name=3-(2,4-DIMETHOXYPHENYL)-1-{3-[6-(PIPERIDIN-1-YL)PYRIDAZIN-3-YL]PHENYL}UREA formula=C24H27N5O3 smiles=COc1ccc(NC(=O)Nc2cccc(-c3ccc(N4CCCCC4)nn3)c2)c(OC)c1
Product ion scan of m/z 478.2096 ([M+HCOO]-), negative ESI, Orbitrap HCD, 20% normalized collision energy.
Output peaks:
s 30-100% | 253.1450
m 5-30% | 44.9977, 137.0476, 152.0709, 432.2035
w 0-5% | 297.1347, 376.1404
